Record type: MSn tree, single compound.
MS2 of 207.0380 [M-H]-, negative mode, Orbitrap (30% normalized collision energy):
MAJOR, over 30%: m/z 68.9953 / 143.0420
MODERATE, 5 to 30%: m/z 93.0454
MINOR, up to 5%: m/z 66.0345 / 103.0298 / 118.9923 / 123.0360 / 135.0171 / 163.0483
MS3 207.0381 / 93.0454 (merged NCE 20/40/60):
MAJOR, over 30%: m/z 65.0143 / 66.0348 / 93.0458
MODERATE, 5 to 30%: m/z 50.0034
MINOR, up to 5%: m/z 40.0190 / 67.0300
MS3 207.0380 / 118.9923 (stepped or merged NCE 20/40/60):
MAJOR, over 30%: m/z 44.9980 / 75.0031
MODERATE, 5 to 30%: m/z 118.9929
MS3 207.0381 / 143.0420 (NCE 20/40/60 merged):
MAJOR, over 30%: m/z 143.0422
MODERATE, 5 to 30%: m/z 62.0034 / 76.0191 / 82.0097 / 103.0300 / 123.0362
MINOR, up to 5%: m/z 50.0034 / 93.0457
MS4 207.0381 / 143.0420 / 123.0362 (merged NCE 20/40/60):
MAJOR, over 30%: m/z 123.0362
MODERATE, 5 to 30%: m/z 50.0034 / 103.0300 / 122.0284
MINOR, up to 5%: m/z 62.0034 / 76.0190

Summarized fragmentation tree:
C7H6F3N2O2-, minus C2HF3O2 gives C5H5N2-
C7H6F3N2O2-, minus CHFO2 gives C6H5F2N2-, minus FH gives C6H4FN2-
1. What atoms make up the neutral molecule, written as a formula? C7H7F3N2O2
2. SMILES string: C(F)(F)(F)c1ccn(C(C)C(=O)O)n1
